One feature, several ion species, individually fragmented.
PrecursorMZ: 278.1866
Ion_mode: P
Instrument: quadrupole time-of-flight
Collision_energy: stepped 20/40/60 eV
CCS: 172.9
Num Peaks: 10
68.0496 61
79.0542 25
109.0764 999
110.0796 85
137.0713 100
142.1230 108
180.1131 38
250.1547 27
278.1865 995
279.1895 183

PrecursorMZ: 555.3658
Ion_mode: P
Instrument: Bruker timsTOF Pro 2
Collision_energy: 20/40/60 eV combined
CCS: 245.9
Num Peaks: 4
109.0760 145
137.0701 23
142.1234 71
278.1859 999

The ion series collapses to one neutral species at 277.1793 from 278.1866 as [M+H]+, 277.1793 from 555.3658 as [2M+H]+.
{"formula": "C15H23N3O2", "fragments": "from the [M+H]+ precursor, 180.1131 C9H14N3O+, 142.1230 C8H16NO+, 137.0713 C7H9N2O+, 109.0764 C6H9N2+, 68.0496 C4H6N+", "name": "1-(3-cyclobutylmorpholin-4-yl)-2-(3,5-dimethyl-1H-pyrazol-4-yl)ethan-1-one", "smiles": "c1(C)n[nH]c(C)c1CC(=O)N1CCOCC1C1CCC1"}
